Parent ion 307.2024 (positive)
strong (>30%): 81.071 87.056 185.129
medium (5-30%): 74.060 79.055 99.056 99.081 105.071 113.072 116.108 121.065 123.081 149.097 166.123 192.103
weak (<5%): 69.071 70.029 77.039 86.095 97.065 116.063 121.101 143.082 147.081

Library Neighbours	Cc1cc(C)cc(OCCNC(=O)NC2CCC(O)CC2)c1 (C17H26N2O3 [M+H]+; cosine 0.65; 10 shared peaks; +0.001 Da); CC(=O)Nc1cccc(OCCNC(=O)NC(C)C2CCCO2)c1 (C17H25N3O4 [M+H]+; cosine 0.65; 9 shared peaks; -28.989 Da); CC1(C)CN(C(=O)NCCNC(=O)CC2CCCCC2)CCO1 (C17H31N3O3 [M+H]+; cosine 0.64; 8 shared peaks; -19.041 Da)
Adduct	[M+H]+
Formula	C17H26N2O3
Precursor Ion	C17H27N2O3+
Smiles	Cc1cccc(C)c1OCCNC(=O)NC1CCOC(C)C1
Instrument	Bruker timsTOF Pro 2
Collision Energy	40 eV
Ccs	177.3
